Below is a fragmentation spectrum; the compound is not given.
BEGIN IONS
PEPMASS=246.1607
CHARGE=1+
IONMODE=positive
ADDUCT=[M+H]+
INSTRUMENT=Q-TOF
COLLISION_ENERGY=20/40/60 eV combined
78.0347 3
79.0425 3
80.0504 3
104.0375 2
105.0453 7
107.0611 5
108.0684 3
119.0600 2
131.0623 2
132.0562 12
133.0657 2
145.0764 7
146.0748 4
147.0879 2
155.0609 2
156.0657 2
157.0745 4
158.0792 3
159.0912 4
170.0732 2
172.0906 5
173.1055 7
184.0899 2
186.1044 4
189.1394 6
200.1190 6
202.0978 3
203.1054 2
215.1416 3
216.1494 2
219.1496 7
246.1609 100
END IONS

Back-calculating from [M+H]+, 246.1607 - 1.0073 yields a neutral mass of 245.1534 Da.
Formula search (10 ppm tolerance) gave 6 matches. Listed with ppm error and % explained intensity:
C14H19N3O +2.5 ppm, 78%
C12H24NO2P -4.3 ppm, 73%
C13H24ClNO -5.0 ppm, 50%
C7H16FN9 +8.8 ppm, 60%
Since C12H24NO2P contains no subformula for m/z 159.0912, and C14H19N3O yields C10H11N2+, the latter is preferred.
We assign C14H19N3O, which fits the MS/MS peaks best (+2.5 ppm; RDBE = 7).
Major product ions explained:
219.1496 C13H19N2O+, loss of hydrogen cyanide (CHN)
200.1190 C12H14N3+, loss of C2H6O
189.1394 C12H17N2+, loss of C2H3NO
186.1044 C11H12N3+, loss of C3H8O
157.0745 C10H9N2+, loss of C4H11NO
145.0764 C9H9N2+, loss of C5H11NO
132.0562 C7H6N3+, loss of C7H14O
107.0611 C6H7N2+, loss of C8H13NO
105.0453 C6H5N2+, loss of C8H15NO
Identified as CC(C)C1(CO)CCN(c2cnccc2C#N)C1 (molecular formula C14H19N3O).
